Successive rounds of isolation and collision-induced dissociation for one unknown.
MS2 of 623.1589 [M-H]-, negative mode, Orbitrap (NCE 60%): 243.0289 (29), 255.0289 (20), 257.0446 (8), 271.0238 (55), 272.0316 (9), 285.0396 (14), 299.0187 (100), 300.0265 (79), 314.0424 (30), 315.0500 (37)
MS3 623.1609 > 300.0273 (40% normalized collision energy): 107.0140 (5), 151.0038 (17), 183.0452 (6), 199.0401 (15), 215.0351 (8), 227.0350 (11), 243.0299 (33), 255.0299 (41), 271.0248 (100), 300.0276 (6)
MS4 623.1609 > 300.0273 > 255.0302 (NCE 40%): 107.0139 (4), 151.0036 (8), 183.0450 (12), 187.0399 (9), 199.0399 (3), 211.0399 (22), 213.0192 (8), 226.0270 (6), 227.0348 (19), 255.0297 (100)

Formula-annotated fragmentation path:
C28H31O16- -(C13H23O9)-> C15H8O7- -(CHO2)-> C14H7O5-
- Composition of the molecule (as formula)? C28H32O16
- Which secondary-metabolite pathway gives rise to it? Shikimates and Phenylpropanoids; Flavonoids; Flavonols
- Annotated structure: CC1OC(OCC2OC(Oc3c(-c4ccc(O)c(OC)c4)oc4cc(O)cc(O)c4c3=O)C(O)C(O)C2O)C(O)C(O)C1O
- Has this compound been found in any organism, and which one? Calendula officinalis, Ginkgo biloba, Artemisia capillaris, Nitraria retusa and 43 more
